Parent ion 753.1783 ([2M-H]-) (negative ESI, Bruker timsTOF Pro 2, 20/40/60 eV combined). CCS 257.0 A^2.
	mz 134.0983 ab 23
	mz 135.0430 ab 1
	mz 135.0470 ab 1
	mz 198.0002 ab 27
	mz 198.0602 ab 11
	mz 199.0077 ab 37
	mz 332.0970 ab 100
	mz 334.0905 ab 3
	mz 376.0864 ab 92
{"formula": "C18H19NO6S", "smiles": "Cc1ccc(N(C)S(=O)(=O)c2cc3c(c(C(=O)O)c2)OCCO3)c(C)c1"}
